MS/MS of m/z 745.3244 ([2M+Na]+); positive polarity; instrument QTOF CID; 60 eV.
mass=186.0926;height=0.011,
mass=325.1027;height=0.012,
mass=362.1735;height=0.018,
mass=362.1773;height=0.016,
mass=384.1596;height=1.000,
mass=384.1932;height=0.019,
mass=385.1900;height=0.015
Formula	C23H23NO3
Smiles	Cc1c(-c2ccccc2)oc2c(C(=O)N3CCC(C)CC3)cccc2c1=O
